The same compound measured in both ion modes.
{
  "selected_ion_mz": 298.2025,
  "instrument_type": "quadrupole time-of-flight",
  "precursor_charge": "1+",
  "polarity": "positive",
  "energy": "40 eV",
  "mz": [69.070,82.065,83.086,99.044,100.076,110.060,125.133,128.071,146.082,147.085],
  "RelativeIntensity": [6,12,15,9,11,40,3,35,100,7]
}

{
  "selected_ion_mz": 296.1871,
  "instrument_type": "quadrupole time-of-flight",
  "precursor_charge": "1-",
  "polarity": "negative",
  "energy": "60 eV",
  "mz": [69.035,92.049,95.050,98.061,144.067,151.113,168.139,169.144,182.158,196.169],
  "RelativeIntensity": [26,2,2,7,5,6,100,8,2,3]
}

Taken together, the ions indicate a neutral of 297.1952 from 298.2025 as [M+H]+; 297.1944 from 296.1871 as [M-H]-.
Question: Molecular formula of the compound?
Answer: C16H27NO4
Question: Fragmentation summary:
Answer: from the [M+H]+ precursor, 146.082 C6H12NO3+, 128.071 C6H10NO2+, 110.060 C6H8NO+, 83.086 C6H11+, 82.065 C5H8N+
Question: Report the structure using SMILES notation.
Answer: CC1(C)CCC(CC(=O)N2CCC(O)(C(=O)O)CC2)CC1
Question: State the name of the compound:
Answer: 1-[2-(4,4-dimethylcyclohexyl)acetyl]-4-hydroxypiperidine-4-carboxylic acid
